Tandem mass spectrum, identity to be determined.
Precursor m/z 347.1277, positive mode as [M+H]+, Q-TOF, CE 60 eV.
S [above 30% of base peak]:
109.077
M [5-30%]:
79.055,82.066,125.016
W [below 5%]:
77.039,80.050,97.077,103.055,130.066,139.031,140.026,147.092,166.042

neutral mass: 346.1197
diagnostic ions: 125.016 = chlorobenzyl; 77.039 = phenyl
formula: C17H19ClN4O2
groups: amide; lactam; benzene ring; piperazine; pyrazole; aryl chloride
smiles: c1cccc(C2C(=O)NCCN2C(=O)Cn2nc(C)cc2C)c1Cl
